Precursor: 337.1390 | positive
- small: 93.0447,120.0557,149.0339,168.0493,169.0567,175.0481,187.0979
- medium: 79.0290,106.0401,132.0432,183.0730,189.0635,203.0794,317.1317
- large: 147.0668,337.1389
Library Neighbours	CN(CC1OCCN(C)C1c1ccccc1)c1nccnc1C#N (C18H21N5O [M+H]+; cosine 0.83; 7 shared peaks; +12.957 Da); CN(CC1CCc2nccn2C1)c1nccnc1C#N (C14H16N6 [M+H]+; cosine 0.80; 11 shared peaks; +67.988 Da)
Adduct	[M+H]+
Candidate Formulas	C9H23ClF2N6OS (+2.0 ppm), C15H15F3N6 (+2.1 ppm), C17H24N2OS2 (-3.8 ppm), C19H22ClFO2 (+7.4 ppm); 64 CHNOPSFCl formulas within 10 ppm
Formula	C15H15F3N6
Smiles	CN(CC1CCc2nc(C(F)(F)F)cn2C1)c1nccnc1C#N
Instrument	Bruker timsTOF Pro 2
Collision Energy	stepped 20/40/60 eV
Ccs	169.8
